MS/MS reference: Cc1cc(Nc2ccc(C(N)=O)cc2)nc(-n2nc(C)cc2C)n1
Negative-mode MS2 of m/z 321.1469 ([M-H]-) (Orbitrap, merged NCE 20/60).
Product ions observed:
- s (30-100%): 321.1469 [C17H17N6O-]
- m (5-30%): 120.0561,41.9981 [CNO-],303.1356 [C17H15N6-],95.0609 [C5H7N2-],278.1404 [C16H16N5-]
- w (0-5%): 277.1087 [C16H13N4O-],92.0500 [C6H6N-],275.1296
